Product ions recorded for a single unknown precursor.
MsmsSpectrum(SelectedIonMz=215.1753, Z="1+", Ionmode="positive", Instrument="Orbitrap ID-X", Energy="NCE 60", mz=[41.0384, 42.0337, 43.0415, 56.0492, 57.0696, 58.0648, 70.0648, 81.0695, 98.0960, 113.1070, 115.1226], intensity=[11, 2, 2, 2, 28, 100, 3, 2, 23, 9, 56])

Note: [M+H]+ assumed; M = 215.1753 - 1.0073 = 214.1680 Da.
Only C11H22N2O2 is consistent with the accurate mass at 5 ppm (-0.5 ppm, RDBE 2).
Working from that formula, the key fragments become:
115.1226 C6H15N2+, loss of a Boc group, as isobutene + CO2 (C5H8O2)
113.1070 C6H13N2+, loss of C5H10O2
98.0960 C6H12N+, loss of C5H11NO2
70.0648 C4H8N+, loss of C7H15NO2
58.0648 C3H8N+, loss of C8H15NO2
57.0696 C4H9+, loss of C7H14N2O2; butyl cation
41.0384 C3H5+, loss of C8H18N2O2
Substructures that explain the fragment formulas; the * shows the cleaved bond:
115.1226 *N1CC(C)NCC1C
113.1070 *N1CC(C)NCC1C
98.0960 *CC(C)NCC(*)C
70.0648 *CNC(C)C*
Spectrum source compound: CC1CN(C(=O)OC(C)(C)C)C(C)CN1, C11H22N2O2.
